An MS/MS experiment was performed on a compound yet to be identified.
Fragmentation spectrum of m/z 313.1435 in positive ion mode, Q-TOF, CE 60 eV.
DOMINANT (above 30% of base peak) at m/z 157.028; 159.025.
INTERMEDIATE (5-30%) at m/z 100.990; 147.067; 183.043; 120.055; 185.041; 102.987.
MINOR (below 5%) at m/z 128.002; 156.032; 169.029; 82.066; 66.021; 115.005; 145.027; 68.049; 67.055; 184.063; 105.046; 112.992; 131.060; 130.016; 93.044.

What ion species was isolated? [M+H]+. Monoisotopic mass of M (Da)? 312.1353. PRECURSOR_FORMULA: C14H22ClN4O2+. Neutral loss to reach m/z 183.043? C7H14O2. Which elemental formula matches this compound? C14H21ClN4O2. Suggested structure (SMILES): Nc1ncnc(N2CCC(OCC3CCCO3)CC2)c1Cl.
